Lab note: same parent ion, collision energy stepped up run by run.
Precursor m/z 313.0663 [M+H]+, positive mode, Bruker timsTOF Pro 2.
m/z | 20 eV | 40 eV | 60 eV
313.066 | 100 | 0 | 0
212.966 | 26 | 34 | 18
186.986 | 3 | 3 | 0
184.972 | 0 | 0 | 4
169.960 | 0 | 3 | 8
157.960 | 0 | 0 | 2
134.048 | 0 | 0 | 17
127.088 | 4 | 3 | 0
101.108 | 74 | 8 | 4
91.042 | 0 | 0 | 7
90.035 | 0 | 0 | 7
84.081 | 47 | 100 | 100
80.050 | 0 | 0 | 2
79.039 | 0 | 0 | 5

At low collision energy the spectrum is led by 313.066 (C12H18BrN4O+); at high energy, 84.081 (C5H10N+) takes over.
Write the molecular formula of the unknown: C12H17BrN4O. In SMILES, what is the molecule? Cc1ncc(Br)cc1NC(=O)NC1CCCNC1.
